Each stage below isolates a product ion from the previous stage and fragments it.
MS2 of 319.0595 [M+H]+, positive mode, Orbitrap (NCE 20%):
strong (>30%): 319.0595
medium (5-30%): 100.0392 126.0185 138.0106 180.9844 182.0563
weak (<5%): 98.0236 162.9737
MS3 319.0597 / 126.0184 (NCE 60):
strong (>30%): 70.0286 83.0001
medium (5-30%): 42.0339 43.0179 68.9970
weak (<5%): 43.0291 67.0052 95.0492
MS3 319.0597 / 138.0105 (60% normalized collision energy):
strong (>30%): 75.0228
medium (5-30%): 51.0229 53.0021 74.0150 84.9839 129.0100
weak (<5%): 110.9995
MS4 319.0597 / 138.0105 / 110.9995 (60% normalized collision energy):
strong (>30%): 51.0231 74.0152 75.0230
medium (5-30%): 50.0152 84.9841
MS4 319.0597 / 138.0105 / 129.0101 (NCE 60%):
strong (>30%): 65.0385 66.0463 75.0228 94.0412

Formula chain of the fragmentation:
C14H12ClN4O3+, minus C9H8ClN3 gives C5H4NO3+
1. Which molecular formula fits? C14H11ClN4O3
2. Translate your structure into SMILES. COc1cc(C(=O)Nc2cnn(-c3ccccc3Cl)c2)on1
3. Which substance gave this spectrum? N-[1-(2-chlorophenyl)-1H-pyrazol-4-yl]-3-methoxy-1,2-oxazole-5-carboxamide
